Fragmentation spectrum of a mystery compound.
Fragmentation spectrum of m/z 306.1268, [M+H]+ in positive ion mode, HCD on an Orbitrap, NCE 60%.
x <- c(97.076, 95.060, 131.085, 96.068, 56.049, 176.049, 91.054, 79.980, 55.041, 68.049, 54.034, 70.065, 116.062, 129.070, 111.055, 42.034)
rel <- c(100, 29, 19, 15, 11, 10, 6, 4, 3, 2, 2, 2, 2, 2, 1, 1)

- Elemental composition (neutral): C15H19N3O2S
- Which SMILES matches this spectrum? Cc1ccc2c(c1)CCC2NS(=O)(=O)c1c(C)cnn1C
